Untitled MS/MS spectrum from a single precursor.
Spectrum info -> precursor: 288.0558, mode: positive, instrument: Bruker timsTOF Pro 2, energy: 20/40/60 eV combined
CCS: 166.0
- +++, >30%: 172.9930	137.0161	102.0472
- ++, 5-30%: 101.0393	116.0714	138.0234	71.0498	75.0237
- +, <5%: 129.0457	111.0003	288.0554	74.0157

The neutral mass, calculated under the [M+H]+ assumption, is 288.0558 - 1.0073 = 287.0485 Da.
10 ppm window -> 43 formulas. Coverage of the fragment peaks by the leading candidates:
C7H12F2N3O5P +0.9 ppm, 82%
C13H15Cl2NO2 +1.9 ppm, 95%
C12H15ClNO3P +2.5 ppm, 95%
C12H9N5O2S +2.9 ppm, 79%
C6H12Cl2FN7O +7.3 ppm, 88%
Fragment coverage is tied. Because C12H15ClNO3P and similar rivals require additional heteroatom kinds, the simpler C13H15Cl2NO2 is chosen (+1.9 ppm; RDBE 6).
How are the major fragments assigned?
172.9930 C8H7Cl2+, loss of C5H9NO2
138.0234 C8H7Cl+, loss of C5H9ClNO2
137.0161 C8H6Cl+, loss of C5H10ClNO2
116.0714 C5H10NO2+, loss of C8H6Cl2
102.0472 C8H6+, loss of C5H10Cl2NO2
101.0393 C8H5+, loss of C5H11Cl2NO2
75.0237 C6H3+, loss of C7H13Cl2NO2
71.0498 C4H7O+, loss of C9H9Cl2NO
Fragment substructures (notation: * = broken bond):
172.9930 *C(C)c1ccc(Cl)c(Cl)c1
116.0714 *NC(=O)C1CCCO1
71.0498 *C1CCCO1
Match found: C13H15Cl2NO2 / CC(NC(=O)C1CCCO1)c1ccc(Cl)c(Cl)c1
